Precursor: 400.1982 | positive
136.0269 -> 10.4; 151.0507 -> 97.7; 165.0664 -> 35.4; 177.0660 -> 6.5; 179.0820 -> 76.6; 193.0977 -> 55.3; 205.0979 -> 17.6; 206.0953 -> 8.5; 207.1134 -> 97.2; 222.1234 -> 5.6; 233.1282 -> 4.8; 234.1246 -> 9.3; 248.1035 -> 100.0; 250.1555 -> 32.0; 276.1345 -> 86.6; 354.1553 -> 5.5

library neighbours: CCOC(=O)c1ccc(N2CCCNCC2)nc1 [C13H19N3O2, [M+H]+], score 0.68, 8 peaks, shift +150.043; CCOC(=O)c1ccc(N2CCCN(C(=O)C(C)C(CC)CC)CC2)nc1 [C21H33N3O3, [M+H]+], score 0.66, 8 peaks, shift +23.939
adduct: [M+H]+
candidate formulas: C20H25N5O4 (+0.7 ppm), C18H27F2N5OS (+1.2 ppm), C23H24F3N3 (-3.3 ppm), C19H30ClN3O4 (-3.9 ppm), C21H23F2N5O (+9.7 ppm); 77 CHNOPSFCl formulas within 10 ppm
formula: C20H25N5O4
fragments: 248.1035 C12H14N3O3+; 207.1134 C11H15N2O2+; 151.0507 C7H7N2O2+
smiles: CCOC(=O)c1ccc(N2CCCN(C(=O)Nc3cccnc3OC)CC2)nc1
name: ethyl 6-{4-[(2-methoxypyridin-3-yl)carbamoyl]-1,4-diazepan-1-yl}pyridine-3-carboxylate
instrument: Bruker timsTOF Pro 2
collision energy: 40 eV
ccs: 185.0
